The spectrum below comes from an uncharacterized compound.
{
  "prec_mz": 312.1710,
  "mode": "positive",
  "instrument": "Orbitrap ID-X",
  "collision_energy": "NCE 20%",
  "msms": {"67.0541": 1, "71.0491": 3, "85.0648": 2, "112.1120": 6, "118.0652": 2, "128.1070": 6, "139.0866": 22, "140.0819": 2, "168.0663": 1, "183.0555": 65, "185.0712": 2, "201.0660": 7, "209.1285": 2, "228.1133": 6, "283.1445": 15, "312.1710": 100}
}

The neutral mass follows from [M+H]+ as 312.1710 - 1.0073 = 311.1637 Da.
Tolerance 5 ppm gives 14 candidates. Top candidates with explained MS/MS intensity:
C9H23FN7O2P +0.8 ppm, 98%
C18H21N3O2 +1.1 ppm, 99%
C8H19F2N9O2 +2.4 ppm, 96%
Note: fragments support C18H21N3O2 best. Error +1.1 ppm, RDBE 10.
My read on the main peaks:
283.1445 C17H19N2O2+, loss of CH3N
228.1133 C13H14N3O+, loss of C5H8O
201.0660 C11H9N2O2+, loss of C7H13N
183.0555 C11H7N2O+, loss of C7H15NO
112.1120 C7H14N+, loss of C11H8N2O2
Substructure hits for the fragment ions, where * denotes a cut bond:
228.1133 *N(CC)C(=O)c1cnc(-c2ccccc2)nc1
183.0555 *C(=O)c1cnc(-c2ccccc2)nc1
Assigned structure CCN(CC1CCCO1)C(=O)c1cnc(-c2ccccc2)nc1; molecular formula C18H21N3O2.
